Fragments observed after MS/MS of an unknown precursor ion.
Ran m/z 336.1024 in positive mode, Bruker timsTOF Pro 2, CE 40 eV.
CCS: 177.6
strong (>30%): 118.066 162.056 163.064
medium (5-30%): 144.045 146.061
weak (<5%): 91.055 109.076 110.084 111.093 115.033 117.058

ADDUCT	[M+H]+
NEUTRAL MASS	335.0940
PRECURSOR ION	C15H18N3O4S+
FORMULA	C15H17N3O4S
SMILES	CCn1cc(S(=O)(=O)N2CCc3cc(C(=O)O)ccc32)nc1C
